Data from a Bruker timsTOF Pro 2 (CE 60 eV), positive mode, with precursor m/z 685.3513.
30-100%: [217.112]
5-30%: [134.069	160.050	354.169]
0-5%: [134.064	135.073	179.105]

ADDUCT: [2M+Na]+
FORMULA: C17H22FN5O
SMILES: Cc1cc(NC(=O)NC2CCCN(c3ccccc3F)C2)nn1C
